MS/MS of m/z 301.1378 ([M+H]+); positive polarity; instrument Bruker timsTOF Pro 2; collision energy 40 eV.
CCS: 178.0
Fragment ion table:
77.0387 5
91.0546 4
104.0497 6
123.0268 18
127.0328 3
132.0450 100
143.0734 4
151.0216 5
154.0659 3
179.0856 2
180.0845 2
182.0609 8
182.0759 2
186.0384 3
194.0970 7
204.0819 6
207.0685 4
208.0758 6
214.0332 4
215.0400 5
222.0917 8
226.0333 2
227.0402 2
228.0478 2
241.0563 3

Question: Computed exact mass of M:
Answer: 300.1296
Question: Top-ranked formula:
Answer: C17H20N2OS
Question: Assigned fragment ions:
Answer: 215.0400 C12H9NOS+, 132.0450 C8H6NO+, 123.0268 C7H7S+, 104.0497 C7H6N+, 77.0387 C6H5+
Question: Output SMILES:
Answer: CN(C)Cc1cccc(NC(=O)c2sccc2C2CC2)c1
